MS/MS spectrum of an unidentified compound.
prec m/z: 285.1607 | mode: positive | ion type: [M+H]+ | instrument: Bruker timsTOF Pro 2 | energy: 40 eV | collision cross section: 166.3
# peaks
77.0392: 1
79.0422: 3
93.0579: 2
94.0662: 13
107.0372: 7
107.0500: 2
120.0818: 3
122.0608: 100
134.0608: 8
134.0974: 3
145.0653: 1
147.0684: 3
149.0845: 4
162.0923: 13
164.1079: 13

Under [M+H]+, neutral M equals 285.1607 - 1.0073 = 284.1534 Da.
Mass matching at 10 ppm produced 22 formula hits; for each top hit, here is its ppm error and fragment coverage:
C14H21FN2O3 -0.7 ppm, 92%
C17H20N2O2 +3.3 ppm, 92%
C14H24N2O2S -8.5 ppm, 92%
C10H17FN8O +8.8 ppm, 92%
Tied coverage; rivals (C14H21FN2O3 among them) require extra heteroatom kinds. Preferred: C17H20N2O2, +3.3 ppm, RDBE 9.
How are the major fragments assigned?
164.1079 C10H14NO+, loss of C7H7NO
162.0923 C10H12NO+, loss of C7H9NO
149.0845 C9H11NO+, loss of C8H10NO
134.0608 C8H8NO+, loss of C9H13NO
122.0608 C7H8NO+, loss of C10H13NO
107.0372 C6H5NO+, loss of C11H16NO
94.0662 C6H8N+, loss of C11H13NO2
Suggested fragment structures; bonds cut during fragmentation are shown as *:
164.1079 *N1CC(C)Oc2cc(C)ccc21
162.0923 *N1CC(C)Oc2cc(C)ccc21
122.0608 *C(=O)c1cc[nH]c1CC
107.0372 *Cc1[nH]ccc1C(*)=O
The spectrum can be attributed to 4-(2-ethyl-1H-pyrrole-3-carbonyl)-2,7-dimethyl-3,4-dihydro-2H-1,4-benzoxazine, C17H20N2O2, CCc1[nH]ccc1C(=O)N1CC(C)Oc2cc(C)ccc21.
